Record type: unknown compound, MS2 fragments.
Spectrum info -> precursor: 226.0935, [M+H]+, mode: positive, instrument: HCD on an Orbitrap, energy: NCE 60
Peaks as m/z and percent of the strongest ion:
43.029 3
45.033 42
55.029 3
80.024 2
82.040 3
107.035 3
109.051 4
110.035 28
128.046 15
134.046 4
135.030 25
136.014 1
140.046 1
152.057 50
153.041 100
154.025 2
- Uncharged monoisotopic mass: 225.0862
- Ion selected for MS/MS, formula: C8H12N5O3+
- Determine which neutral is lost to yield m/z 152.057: C3H6O2
- Chemical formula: C8H11N5O3
- RDBE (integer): 6
- Can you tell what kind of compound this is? Organoheterocyclic compounds > Imidazopyrimidines > Purines and purine derivatives
- Propose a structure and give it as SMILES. Nc1nc(=O)c2ncn(COCCO)c2[nH]1
- So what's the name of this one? acyclovir
- Which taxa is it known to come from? Epicoccum nigrum
